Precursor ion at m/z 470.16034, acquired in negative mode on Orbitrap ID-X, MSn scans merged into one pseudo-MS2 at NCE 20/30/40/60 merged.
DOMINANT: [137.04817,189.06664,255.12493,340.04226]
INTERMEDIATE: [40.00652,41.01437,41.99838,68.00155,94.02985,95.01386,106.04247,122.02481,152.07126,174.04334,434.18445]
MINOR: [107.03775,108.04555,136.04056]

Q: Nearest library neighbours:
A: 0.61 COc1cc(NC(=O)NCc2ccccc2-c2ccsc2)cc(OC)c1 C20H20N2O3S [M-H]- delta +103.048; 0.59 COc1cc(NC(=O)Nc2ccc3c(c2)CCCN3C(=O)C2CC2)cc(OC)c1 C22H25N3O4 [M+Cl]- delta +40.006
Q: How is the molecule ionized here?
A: [M+Cl]-
Q: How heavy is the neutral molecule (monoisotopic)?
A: 435.1907
Q: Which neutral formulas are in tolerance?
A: C23H25N5O4 (+0.7 ppm), C17H32F3NO6S (+1.6 ppm), C19H32F2N3O2PS (-2.6 ppm), C26H24F3N3 (-3.0 ppm); 69 CHNOPSFCl formulas within 5 ppm
Q: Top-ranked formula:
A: C23H25N5O4
Q: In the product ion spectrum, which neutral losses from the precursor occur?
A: ClH (hydrogen chloride) to 434.18445
Q: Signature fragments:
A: 41.99838 = cyanate
Q: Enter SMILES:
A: COc1cc(NC(=O)Nc2cccc(-c3ccc(N4CCOCC4)nn3)c2)cc(OC)c1
Q: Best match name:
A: 3-(3,5-DIMETHOXYPHENYL)-1-{3-[6-(MORPHOLIN-4-YL)PYRIDAZIN-3-YL]PHENYL}UREA
